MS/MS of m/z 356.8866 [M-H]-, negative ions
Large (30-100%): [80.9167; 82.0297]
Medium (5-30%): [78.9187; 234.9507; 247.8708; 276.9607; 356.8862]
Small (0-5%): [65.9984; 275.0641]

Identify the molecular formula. C11H8Br2N2O2
MS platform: Orbitrap ID-X
Collision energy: NCE 30%
